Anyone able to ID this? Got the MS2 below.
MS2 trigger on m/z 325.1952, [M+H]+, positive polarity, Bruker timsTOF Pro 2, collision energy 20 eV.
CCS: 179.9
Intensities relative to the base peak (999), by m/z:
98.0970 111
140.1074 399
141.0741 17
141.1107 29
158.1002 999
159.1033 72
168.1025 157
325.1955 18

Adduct [M+H]+ -> M = 325.1952 - 1.0073 = 324.1879 Da
For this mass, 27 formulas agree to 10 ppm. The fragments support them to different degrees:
C10H28N8S2 +0.3 ppm, 94%
C14H29FN2O3S -1.1 ppm, 98%
C17H28N2O2S +2.4 ppm, 98%
C12H29ClN6S +5.0 ppm, 94%
C10H25FN8OS +7.1 ppm, 98%
Rather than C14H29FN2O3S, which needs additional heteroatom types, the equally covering C17H28N2O2S is selected (+2.4 ppm, RDBE 5).
Here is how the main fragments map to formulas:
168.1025 C9H14NO2+, loss of C8H15NS
158.1002 C8H16NS+, loss of C9H13NO2
140.1074 C8H14NO+, loss of C9H15NOS
98.0970 C6H12N+, loss of C11H17NO2S
So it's CC(=O)NC(CC1CCC1)C(=O)N1CCSC2CCCCC21, which fits C17H28N2O2S.
